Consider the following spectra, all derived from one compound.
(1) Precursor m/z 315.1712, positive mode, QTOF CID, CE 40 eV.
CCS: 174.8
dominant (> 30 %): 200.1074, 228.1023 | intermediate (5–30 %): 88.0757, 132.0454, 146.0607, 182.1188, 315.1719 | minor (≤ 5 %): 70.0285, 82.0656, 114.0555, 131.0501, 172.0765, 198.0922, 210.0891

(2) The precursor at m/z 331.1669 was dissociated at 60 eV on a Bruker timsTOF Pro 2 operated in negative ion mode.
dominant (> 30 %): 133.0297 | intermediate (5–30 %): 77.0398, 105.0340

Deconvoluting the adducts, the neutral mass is 332.1745 from 315.1712 as [M+H-H2O]+, 332.1742 from 331.1669 as [M-H]-.
- Elemental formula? C18H24N2O4
- Assign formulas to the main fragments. from the [M-H]- precursor, 133.0297 C8H5O2-, 105.0340 C7H5O-, 77.0398 C6H5-
- Which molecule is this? 2-(2-hydroxyphenyl)-1-[4-(morpholine-4-carbonyl)piperidin-1-yl]ethan-1-one
- Which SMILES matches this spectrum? O=C(Cc1ccccc1O)N1CCC(C(=O)N2CCOCC2)CC1
